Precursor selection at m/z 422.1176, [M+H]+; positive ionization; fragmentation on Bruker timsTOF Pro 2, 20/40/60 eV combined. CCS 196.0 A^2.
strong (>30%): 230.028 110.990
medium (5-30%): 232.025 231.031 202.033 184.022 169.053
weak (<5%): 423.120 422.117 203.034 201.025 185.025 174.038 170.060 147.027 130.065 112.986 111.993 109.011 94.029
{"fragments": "230.028 C12H8NO2S+; 202.033 C11H8NOS+; 201.025 C11H7NOS+; 184.022 C11H6NS+; 174.038 C10H8NS+; 110.990 C5H3OS+", "formula": "C22H19N3O4S", "name": "N-methyl-4-[3-(thiophene-2-amido)benzoyl]-3,4-dihydro-2H-1,4-benzoxazine-2-carboxamide", "smiles": "CNC(=O)C1CN(C(=O)c2cccc(NC(=O)c3cccs3)c2)c2ccccc2O1"}
